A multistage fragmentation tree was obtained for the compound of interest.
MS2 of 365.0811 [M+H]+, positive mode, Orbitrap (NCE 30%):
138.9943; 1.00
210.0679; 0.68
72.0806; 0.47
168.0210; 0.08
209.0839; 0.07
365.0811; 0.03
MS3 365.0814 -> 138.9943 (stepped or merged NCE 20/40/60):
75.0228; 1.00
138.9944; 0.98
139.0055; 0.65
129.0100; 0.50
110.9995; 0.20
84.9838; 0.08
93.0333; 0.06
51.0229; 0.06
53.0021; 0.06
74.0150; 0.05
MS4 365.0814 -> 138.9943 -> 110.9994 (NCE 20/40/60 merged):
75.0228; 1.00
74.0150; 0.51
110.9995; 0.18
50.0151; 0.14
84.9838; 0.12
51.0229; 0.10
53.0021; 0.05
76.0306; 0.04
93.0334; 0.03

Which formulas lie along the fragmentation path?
C18H19Cl2N2O2+ -(C11H15ClN2O)-> C7H4ClO+ -(CO)-> C6H4Cl+
Formula: C18H18Cl2N2O2
Name: 3-chloro-N-[4-[(3-chlorobenzoyl)amino]butyl]benzamide
Smiles: O=C(NCCCCNC(=O)c1cccc(Cl)c1)c1cccc(Cl)c1
